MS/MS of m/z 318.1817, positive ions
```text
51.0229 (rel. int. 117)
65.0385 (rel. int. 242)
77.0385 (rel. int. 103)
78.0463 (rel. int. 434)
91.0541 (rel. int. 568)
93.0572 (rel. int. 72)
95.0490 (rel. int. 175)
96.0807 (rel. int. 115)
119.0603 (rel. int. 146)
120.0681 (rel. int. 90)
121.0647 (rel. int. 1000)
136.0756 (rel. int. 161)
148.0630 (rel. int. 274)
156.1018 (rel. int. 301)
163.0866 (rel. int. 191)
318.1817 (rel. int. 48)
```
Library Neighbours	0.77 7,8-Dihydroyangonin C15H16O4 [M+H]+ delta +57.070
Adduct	[M+H]+
Neutral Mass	317.1739
Candidate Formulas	C10H23N9OS (-0.6 ppm), C12H26F3N3OS (-1.4 ppm), C17H23N3O3 (+1.5 ppm), C13H27F3NO2P (+4.0 ppm), C12H24ClN7O (+4.2 ppm); 13 CHNOPSFCl formulas within 5 ppm
Formula	C17H23N3O3
Fragments	163.0866 C9H11N2O+, 148.0630 C8H8N2O+, 121.0647 C8H9O+, 119.0603 C7H7N2+, 95.0490 C6H7O+, 91.0541 C7H7+, 78.0463 C6H6+, 65.0385 C5H5+
Smiles	COCC1(c2nc(Cc3ccc(OC)cc3)no2)CCNCC1
Instrument	Orbitrap ID-X, MSn scans merged into one pseudo-MS2
Collision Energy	merged NCE 20/30/40/60
